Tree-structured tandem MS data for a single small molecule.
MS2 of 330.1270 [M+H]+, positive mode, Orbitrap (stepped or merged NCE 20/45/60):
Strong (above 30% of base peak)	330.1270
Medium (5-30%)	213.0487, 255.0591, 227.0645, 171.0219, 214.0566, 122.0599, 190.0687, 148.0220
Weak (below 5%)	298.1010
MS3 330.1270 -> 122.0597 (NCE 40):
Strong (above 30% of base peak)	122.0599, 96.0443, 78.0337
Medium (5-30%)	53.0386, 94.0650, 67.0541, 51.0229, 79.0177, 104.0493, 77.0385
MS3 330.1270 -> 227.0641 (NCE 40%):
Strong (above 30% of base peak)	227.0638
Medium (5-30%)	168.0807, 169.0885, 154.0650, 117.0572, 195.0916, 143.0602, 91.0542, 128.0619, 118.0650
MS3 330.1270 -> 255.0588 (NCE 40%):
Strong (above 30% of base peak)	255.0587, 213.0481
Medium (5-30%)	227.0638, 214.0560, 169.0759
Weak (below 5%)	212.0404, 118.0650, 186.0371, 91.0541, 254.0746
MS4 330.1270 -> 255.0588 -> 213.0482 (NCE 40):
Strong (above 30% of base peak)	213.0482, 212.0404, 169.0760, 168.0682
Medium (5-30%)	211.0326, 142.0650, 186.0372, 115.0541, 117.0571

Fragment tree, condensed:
C17H20N3O2S+ -(C4H9NO2)-> C13H11N2S+
C17H20N3O2S+ -(C3H9NO)-> C14H11N2OS+ -(C2H2O)-> C12H9N2S+
Determine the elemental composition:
C17H19N3O2S
Canonical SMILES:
COCCNC(=O)CCc1csc2nc(-c3ccccc3)cn12
